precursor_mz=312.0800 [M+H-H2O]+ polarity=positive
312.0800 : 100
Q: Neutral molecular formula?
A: C16H15N3O3S
Q: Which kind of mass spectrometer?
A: Orbitrap ID-X
Q: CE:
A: NCE 20
